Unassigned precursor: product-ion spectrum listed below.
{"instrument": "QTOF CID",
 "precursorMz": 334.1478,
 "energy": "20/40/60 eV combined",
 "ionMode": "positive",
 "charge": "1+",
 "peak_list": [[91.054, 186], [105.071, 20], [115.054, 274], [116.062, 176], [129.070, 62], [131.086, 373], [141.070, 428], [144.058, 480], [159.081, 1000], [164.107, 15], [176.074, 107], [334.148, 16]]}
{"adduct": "[M+H]+", "formula": "C18H23NO3S", "rdbe": "8", "smiles": "C=CCN(C(=O)C1CC1c1cccc(C)c1)C1CCS(=O)(=O)C1"}
